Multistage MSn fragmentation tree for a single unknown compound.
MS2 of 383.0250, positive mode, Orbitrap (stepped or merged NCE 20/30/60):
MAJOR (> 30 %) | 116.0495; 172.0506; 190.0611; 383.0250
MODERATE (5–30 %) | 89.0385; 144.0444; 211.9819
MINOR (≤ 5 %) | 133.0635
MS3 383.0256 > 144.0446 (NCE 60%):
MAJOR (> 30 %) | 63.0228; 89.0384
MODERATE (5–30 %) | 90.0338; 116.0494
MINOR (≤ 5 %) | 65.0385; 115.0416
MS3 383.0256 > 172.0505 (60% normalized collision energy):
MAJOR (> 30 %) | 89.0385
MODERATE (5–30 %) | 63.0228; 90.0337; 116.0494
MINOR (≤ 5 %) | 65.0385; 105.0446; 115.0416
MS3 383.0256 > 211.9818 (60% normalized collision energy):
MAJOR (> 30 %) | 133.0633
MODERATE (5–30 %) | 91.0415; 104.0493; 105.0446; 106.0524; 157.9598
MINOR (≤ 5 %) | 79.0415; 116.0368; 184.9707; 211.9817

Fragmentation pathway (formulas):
C16H12BrN6O+ -(C7H6BrN3)-> C9H6N3O+
C16H12BrN6O+ -(C9H5N3O)-> C7H7BrN3+
1. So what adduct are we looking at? [M+H]+
2. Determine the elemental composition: C16H11BrN6O
3. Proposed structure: n1[nH]c2cc(Br)ccc2c1NC(=O)c1cc(-c2cccnc2)n[nH]1
